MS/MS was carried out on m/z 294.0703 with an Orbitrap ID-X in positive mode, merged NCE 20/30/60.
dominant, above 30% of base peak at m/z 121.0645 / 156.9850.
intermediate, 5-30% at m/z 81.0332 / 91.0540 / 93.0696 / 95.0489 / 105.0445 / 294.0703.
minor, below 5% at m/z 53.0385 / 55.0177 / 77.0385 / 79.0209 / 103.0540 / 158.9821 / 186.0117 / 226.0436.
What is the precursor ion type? [M+H-H2O]+
State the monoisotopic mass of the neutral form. 311.0724
Can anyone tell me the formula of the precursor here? C15H14ClFNO2+
Structurally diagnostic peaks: 77.0385 = phenyl
What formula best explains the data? C15H15ClFNO3
Connectivity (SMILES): CC(O)(CNC(=O)c1c(F)cccc1Cl)Cc1ccco1
